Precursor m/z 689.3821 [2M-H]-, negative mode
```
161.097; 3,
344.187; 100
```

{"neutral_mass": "345.1940", "formula": "C20H27NO4", "smiles": "O=C(O)CCC1CCCN(C(=O)C2(c3ccccc3)CCOCC2)C1", "instrument": "Bruker timsTOF Pro 2", "collision_energy": "stepped 20/40/60 eV", "ccs": "257.6"}
